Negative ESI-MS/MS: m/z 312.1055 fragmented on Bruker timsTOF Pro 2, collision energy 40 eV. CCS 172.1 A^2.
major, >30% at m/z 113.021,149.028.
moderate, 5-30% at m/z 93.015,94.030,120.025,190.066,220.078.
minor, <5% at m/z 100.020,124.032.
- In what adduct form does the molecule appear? [M-H]-
- What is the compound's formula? C15H17F2NO4
- Suggested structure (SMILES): O=C(O)CCN(Cc1cccc(F)c1F)C(=O)C1CCCO1
